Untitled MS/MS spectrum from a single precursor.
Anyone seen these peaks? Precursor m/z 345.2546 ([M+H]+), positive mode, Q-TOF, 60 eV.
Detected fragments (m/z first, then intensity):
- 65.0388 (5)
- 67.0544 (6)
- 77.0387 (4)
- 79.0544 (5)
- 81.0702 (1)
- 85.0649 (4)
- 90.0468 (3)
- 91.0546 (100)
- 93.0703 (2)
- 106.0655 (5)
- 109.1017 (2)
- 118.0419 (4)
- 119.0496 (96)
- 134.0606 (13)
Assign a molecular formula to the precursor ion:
C21H33N2O2+
Composition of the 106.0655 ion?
C7H8N+
Diagnostic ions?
91.0546 = benzyl/tropylium; 77.0387 = phenyl
Which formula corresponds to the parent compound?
C21H32N2O2
Top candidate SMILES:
CCC(C)NC(=O)c1cccc(CNC2CCOC3(CCCC3)C2)c1
Which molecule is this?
N-(butan-2-yl)-3-[({6-oxaspiro[4.5]decan-9-yl}amino)methyl]benzamide
